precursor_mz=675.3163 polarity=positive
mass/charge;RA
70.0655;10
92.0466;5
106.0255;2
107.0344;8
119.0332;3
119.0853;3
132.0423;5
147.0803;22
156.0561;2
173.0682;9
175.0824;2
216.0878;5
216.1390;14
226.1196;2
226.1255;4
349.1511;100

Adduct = [2M+Na]+
Formula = C19H22N2O3
Smiles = c1(C2CCCN2C(=O)COc2ccc3c(c2)CCC3)cc(C)on1
Name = 2-(2,3-dihydro-1H-inden-5-yloxy)-1-[2-(5-methyl-1,2-oxazol-3-yl)pyrrolidin-1-yl]ethan-1-one
Instrument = Bruker timsTOF Pro 2
Collision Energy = 60 eV
Ccs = 256.8
